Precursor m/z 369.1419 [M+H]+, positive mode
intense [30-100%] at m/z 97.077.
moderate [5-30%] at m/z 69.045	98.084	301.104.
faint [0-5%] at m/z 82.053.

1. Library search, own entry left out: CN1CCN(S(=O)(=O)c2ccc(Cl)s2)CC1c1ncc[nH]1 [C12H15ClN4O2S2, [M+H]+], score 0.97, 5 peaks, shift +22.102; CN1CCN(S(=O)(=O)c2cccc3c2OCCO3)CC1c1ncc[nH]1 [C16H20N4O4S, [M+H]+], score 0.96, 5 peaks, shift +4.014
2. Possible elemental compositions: C16H24N4O2S2 (+1.5 ppm), C21H21FN2OS (-3.4 ppm), C10H21ClN8O5 (+6.2 ppm), C14H26Cl2N4O3 (-9.7 ppm); 103 CHNOPSFCl formulas within 10 ppm
3. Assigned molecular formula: C16H24N4O2S2
4. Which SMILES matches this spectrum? CN1CCN(S(=O)(=O)c2ccc(C(C)(C)C)s2)CC1c1ncc[nH]1
5. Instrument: Bruker timsTOF Pro 2
6. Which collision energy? 40 eV
7. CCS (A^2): 187.9
